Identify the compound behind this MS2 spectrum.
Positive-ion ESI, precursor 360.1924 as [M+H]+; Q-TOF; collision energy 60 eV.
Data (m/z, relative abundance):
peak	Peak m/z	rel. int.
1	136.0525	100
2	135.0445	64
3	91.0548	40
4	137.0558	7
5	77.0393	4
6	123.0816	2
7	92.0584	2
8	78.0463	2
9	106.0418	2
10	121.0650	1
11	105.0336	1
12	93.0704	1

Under [M+H]+, neutral M equals 360.1924 - 1.0073 = 359.1851 Da.
Q: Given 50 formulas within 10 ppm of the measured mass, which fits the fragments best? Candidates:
C12H25N9O2S -0.2 ppm, 100%
C16H26FN3O5 -1.5 ppm, 100%
C19H25N3O4 +1.7 ppm, 100%
C14H26ClN7O2 +4.1 ppm, 100%
Fragment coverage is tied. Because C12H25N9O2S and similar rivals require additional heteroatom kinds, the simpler C19H25N3O4 is chosen (+1.7 ppm; RDBE 9).
Can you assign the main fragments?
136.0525 C6H6N3O+, loss of C13H20O3
135.0445 C8H7O2+, loss of C11H19N3O2
91.0548 C7H7+, loss of C12H19N3O4; benzyl/tropylium
77.0393 C6H5+, loss of C13H21N3O4; phenyl
Suggested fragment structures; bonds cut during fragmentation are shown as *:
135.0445 *c1cccc(OC)c1OC
It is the C19H25N3O4 compound drawn as COc1cccc(Cn2nccc2NC(=O)CCC2CCCO2)c1OC.
